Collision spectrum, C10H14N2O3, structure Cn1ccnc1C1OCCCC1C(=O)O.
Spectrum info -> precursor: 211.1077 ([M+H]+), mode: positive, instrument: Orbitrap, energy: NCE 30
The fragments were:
| m/z | rel. int. | ion |
|---|---|---|
| 83.0602 | 3 | C4H7N2+ |
| 95.0602 | 3 | C5H7N2+ |
| 111.0439 | 5 | C6H7O2+ |
| 121.0759 | 3 | C7H9N2+ |
| 127.0500 | 3 | C5H7N2O2+ |
| 137.0709 | 3 | C7H9N2O+ |
| 147.0915 | 9 | C9H11N2+ |
| 149.0708 | 5 | C8H9N2O+ |
| 149.1072 | 7 | C9H13N2+ |
| 165.0657 | 6 | C8H9N2O2+ |
| 165.1021 | 3 | C9H13N2O+ |
| 167.1177 | 31 | C9H15N2O+ |
| 175.0864 | 13 | C10H11N2O+ |
| 193.0969 | 100 | C10H13N2O2+ |
| 211.1075 | 31 | C10H15N2O3+ |
